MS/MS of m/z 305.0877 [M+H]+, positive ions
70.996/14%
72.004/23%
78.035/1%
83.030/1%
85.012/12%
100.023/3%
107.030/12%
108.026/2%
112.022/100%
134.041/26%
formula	C14H13FN4OS
fragments	134.041 C8H5FN+, 107.030 C7H4F+
smiles	Cc1csc(CNC(=O)NCc2ccc(C#N)cc2F)n1
instrument	Bruker timsTOF Pro 2
collision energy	60 eV
ccs	173.0
